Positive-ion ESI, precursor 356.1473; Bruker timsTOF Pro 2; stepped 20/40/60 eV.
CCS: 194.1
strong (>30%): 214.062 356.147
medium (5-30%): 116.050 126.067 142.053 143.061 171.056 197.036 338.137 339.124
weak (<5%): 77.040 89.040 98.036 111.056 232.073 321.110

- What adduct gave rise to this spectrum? [M+H]+
- Monoisotopic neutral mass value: 355.1393
- Elemental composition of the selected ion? C16H18N7O3+
- Write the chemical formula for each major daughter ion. 339.124 C16H15N6O3+, 338.137 C16H16N7O2+, 214.062 C11H8N3O2+, 197.036 C11H5N2O2+, 171.056 C10H7N2O+, 143.061 C9H7N2+, 142.053 C9H6N2+, 126.067 C5H8N3O+
- Molecular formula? C16H17N7O3
- Contained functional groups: amide; benzene ring; pyrazole
- Annotation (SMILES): NC(=O)c1cc(C(=O)NCCCc2nc(=O)[nH][nH]2)nn1-c1ccccc1
